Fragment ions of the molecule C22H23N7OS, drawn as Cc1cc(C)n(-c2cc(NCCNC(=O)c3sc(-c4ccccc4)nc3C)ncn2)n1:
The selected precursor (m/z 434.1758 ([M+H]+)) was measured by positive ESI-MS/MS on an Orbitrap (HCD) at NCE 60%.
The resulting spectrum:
x: [174.0372,202.0321,70.9949,245.0745,190.1088,133.0107,216.1245,97.0760,259.1305,176.0531]
ab: [100,87,19,15,14,11,7,6,2,2]
